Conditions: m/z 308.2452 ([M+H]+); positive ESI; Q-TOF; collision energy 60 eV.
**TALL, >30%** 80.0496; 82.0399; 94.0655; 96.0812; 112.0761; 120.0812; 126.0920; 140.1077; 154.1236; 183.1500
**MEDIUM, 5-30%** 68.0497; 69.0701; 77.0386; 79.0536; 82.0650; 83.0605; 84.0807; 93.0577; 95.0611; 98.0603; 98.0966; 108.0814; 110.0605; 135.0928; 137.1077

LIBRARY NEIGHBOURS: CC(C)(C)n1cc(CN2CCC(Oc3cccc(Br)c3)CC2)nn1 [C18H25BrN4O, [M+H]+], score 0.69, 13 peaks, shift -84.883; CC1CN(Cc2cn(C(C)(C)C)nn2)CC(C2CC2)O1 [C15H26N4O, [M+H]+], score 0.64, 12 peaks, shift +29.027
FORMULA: C16H29N5O
DIAGNOSTIC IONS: 84.0807 = tetrahydropyridinium (piperidine type)
SMILES: CCCNC(=O)C1CCN(Cc2cn(C(C)(C)C)nn2)CC1
